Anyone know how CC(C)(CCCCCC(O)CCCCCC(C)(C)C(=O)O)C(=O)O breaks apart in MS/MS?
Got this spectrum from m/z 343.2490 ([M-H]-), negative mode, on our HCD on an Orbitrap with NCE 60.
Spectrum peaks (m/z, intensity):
[343.2474, 100] C19H35O5-,[341.2318, 5],[325.2363, 6] C19H33O4-,[299.2565, 4] C18H35O3-,[44.9977, 9] CHO2-
